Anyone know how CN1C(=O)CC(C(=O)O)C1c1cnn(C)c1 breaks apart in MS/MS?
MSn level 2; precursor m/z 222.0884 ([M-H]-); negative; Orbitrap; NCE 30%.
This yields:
78.034 (26) (C5H4N-); 81.034 (65) (C5H5O-); 94.066 (280); 96.045 (29) (C5H6NO-); 108.045 (47) (C6H6NO-); 112.040 (70) (C5H6NO2-); 121.077 (103) (C7H9N2-); 222.088 (1000) (C10H12N3O3-)
